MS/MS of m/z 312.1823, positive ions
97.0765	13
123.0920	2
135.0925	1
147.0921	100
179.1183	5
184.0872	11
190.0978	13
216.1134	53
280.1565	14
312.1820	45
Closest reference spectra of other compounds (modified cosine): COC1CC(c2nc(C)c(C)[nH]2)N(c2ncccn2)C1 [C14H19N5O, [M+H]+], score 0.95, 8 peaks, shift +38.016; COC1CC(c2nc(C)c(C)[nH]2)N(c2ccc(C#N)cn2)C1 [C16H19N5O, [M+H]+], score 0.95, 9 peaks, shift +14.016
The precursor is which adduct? [M+H]+
Determine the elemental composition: C17H21N5O
Parent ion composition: C17H22N5O+
Notes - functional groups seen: methoxy, nitrile, pyridine, pyrrolidine, imidazole
Resolved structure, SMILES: COC1CC(c2nc(C)c(C)[nH]2)N(c2ccc(C#N)c(C)n2)C1
Instrument: Bruker timsTOF Pro 2
Collision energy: 20 eV
Collision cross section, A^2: 179.4
